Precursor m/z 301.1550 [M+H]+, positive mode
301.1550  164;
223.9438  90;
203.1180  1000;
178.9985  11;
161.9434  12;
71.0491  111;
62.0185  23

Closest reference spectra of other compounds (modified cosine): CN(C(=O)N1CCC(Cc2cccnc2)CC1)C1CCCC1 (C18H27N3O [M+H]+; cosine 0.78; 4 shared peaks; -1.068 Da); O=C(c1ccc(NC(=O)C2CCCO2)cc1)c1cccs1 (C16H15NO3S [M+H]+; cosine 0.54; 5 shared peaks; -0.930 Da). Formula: C17H20N2O3. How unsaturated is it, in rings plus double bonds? 9. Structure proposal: O=C(Nc1ccc2c(c1)N(C(=O)C1CCCO1)CC2)C1CC1. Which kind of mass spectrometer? Orbitrap ID-X. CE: NCE 20.
